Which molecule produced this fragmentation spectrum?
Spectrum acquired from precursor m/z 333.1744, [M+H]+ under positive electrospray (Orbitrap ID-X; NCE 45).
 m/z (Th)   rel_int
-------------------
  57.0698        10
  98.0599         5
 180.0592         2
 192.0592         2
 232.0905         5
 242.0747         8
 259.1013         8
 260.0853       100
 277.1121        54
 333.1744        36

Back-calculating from [M+H]+, 333.1744 - 1.0073 yields a neutral mass of 332.1671 Da.
Elemental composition C17H24N4OS (+0.1 ppm, RDBE 8), picked from 19 formulas within 5 ppm.
Fragment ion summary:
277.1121 C13H17N4OS+, loss of butene (C4H8)
260.0853 C13H14N3OS+, loss of C4H11N
259.1013 C13H15N4S+, loss of C4H10O
242.0747 C13H12N3S+, loss of C4H13NO
57.0698 C4H9+, loss of C13H16N4OS; butyl cation
Pretty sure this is CCc1cc2c(N3CCC(C(=O)NC(C)(C)C)C3)ncnc2s1 - formula checks out as C17H24N4OS.
